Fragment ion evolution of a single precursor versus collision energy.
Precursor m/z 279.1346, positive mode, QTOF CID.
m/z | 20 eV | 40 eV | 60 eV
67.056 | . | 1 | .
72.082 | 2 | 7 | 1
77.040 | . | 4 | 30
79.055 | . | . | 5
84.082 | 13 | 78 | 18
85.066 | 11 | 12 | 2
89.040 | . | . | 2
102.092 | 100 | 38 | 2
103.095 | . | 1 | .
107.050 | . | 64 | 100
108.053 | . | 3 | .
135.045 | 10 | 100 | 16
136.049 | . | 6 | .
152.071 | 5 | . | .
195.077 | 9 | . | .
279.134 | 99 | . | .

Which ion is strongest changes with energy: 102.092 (C5H12NO+) at the low end, 107.050 (C7H7O+) at the high end.
Adduct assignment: [M+H]+. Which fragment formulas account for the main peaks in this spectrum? 135.045 C8H7O2+; 107.050 C7H7O+; 102.092 C5H12NO+; 85.066 C5H9O+; 84.082 C5H10N+; 77.040 C6H5+. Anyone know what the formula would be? C14H18N2O4. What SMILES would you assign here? CC1OCCC1NC(=O)NCc1ccc(C(=O)O)cc1.
